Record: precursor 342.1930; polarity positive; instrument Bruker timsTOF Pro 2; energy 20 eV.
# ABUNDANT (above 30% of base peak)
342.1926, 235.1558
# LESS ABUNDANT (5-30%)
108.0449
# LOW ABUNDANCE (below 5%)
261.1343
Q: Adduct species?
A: [M+H]+
Q: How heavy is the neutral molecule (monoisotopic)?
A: 341.1852
Q: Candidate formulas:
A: C13H26F3N5S (-1.1 ppm), C18H23N5O2 (+1.6 ppm), C15H27ClF3N3 (+3.4 ppm), C16H33Cl2NO2 (-9.1 ppm), C15H24F5N3 (-9.7 ppm); 32 CHNOPSFCl formulas within 10 ppm
Q: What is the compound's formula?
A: C18H23N5O2
Q: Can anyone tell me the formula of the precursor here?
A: C18H24N5O2+
Q: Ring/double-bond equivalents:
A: 10
Q: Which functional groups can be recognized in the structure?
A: amide; pyrrolidine; pyrimidine
Q: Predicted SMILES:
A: Cc1c[nH]cc1C(=O)N1CCC(c2cc(O)nc(N3CCCC3)n2)C1
